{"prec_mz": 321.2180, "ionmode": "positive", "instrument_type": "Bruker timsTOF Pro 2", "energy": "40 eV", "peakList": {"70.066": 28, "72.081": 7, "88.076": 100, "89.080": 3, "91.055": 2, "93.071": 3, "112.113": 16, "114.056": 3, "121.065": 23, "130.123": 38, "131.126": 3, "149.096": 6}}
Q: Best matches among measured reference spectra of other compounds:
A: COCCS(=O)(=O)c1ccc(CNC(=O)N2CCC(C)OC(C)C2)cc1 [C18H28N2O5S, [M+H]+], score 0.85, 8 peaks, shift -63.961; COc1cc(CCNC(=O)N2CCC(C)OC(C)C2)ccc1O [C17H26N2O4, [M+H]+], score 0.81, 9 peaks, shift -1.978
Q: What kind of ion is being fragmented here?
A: [M+H]+
Q: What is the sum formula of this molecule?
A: C18H28N2O3
Q: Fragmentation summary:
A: 130.123 C7H16NO+; 88.076 C4H10NO+; 70.066 C4H8N+
Q: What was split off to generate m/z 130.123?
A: C11H13NO2
Q: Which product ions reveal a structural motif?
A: 91.055 = benzyl/tropylium
Q: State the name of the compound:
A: rac-(2R,7S)-N-[2-(4-ethoxyphenyl)ethyl]-2,7-dimethyl-1,4-oxazepane-4-carboxamide
Q: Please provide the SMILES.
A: CCOc1ccc(CCNC(=O)N2CCC(C)OC(C)C2)cc1
